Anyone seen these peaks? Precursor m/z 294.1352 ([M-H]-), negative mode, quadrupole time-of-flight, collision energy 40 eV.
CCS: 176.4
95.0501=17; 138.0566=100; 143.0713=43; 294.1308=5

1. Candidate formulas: C15H21NO5 (+1.7 ppm), C8H18FN7O4 (+6.9 ppm), C13H20F3NO3 (+10.0 ppm); 19 CHNOPSFCl formulas within 10 ppm
2. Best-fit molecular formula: C15H21NO5
3. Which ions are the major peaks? 143.0713 C7H11O3-, 138.0566 C7H8NO2-, 95.0501 C6H7O-
4. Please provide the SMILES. Cc1cc(C)c(C(=O)NCC(C(=O)O)C2CCOCC2)o1
